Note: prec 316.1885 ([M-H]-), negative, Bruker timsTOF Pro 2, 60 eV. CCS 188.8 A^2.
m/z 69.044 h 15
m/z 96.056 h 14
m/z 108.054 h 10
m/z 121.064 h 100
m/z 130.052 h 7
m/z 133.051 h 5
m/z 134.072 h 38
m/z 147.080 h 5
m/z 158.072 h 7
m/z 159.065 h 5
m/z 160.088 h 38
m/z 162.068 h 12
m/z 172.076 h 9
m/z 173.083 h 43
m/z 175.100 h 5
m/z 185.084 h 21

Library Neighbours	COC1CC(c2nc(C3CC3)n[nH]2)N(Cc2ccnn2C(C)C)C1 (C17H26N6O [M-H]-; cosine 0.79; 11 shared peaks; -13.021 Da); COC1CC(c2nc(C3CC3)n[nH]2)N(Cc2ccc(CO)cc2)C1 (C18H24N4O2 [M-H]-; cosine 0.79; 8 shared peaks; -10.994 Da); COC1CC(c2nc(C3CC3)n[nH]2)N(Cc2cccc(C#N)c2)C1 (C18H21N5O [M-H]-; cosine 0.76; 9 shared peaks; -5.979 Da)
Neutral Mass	317.1964
Formula	C15H23N7O
Groups	methoxy, tertiary amine, pyrrolidine
Smiles	CCn1ncnc1CN1CC(OC)CC1c1nc(C2CC2)n[nH]1
